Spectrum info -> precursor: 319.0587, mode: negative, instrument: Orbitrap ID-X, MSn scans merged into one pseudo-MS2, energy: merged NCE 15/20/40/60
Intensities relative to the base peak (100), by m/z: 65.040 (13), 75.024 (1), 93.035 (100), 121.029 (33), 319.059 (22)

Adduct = [M+Cl]-
Formula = C13H16O7
Fragments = 121.029 C7H5O2-, 93.035 C6H5O-, 65.040 C5H5-
Rdbe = 6
Name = Helicin
Smiles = O=Cc1ccccc1OC1OC(CO)C(O)C(O)C1O
